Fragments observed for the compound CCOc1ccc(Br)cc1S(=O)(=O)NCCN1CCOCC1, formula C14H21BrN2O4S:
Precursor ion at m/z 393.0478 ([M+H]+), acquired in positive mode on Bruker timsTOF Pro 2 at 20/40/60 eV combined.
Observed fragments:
70.065 [12] [C4H8N+]
84.081 [9] [C5H10N+]
100.076 [20] [C5H10NO+]
114.092 [100] [C6H12NO+]
218.911 [14] [C6H4BrO2S+]
393.048 [89] [C14H22BrN2O4S+]
Collision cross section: 180.2
